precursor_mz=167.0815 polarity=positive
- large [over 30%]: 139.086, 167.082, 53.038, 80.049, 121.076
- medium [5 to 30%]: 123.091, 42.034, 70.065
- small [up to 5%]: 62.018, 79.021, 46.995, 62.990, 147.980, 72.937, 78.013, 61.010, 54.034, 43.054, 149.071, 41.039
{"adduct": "[M+H]+", "formula": "C8H10N2O2", "fragments": "139.086 C7H11N2O+; 123.091 C7H11N2+; 121.076 C7H9N2+", "rdbe": "5", "class": "Organoheterocyclic compounds > Diazines", "smiles": "Cc1nc(C)c(C(=O)O)nc1C", "instrument": "Orbitrap ID-X, MSn scans merged into one pseudo-MS2", "collision_energy": "merged NCE 15/20/30/40/60"}
